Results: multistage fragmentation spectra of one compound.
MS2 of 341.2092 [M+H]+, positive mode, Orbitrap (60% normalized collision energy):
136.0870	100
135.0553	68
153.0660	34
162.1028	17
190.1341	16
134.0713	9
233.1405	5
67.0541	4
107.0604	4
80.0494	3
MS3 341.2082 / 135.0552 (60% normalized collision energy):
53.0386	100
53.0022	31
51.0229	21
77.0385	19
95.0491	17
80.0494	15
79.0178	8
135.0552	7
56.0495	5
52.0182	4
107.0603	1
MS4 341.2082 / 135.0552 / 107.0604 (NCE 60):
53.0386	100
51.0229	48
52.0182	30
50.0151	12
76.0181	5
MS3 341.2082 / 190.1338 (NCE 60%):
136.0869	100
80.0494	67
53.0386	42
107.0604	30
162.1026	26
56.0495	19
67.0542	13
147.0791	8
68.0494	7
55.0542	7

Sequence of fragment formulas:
C18H25N6O+, minus C11H18N4 gives C7H7N2O+, minus CO gives C6H7N2+
C18H25N6O+, minus C7H9N3O gives C11H16N3+
What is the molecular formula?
C18H24N6O
Q: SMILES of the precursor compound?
CCc1cc(N2CCC(NC(=O)c3cc4n(n3)CCC4)CC2)ncn1
